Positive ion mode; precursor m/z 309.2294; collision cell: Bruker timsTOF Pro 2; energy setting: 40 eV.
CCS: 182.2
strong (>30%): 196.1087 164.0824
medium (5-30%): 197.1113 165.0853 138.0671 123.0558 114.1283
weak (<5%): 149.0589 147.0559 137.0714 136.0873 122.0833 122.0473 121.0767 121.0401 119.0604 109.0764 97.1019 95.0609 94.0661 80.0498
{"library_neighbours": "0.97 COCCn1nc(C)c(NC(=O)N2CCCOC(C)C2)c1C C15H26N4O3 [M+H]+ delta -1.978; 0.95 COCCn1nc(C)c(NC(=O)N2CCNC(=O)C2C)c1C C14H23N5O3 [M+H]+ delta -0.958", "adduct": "[M+H]+", "candidate_formulas": "C16H28N4O2 (+2.9 ppm), C15H32O6 (+7.3 ppm), C9H25FN10O (+7.9 ppm), C13H32N4O2S (-8.0 ppm); 10 CHNOPSFCl formulas within 10 ppm", "formula": "C16H28N4O2", "smiles": "COCCn1nc(C)c(NC(=O)N2CC(C)CC(C)C2)c1C"}
